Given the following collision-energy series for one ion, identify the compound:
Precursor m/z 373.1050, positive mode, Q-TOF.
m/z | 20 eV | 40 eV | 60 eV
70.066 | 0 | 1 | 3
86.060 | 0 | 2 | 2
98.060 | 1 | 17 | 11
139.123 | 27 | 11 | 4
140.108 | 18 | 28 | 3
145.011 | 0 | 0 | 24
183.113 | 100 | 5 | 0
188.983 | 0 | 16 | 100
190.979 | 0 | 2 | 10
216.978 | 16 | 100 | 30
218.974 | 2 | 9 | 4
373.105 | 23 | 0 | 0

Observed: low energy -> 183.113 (C9H15N2O2+) base peak; high energy -> 188.983 (C10H5S2+) base peak.
{"adduct": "[M+H]+", "fragments": "216.978 C11H5OS2+; 188.983 C10H5S2+; 183.113 C9H15N2O2+; 140.108 C8H14NO+; 139.123 C8H15N2+; 98.060 C5H8NO+", "formula": "C19H20N2O2S2", "smiles": "CC(CNC(=O)c1cc2sc3ccccc3c2s1)CN1CCCC1=O"}
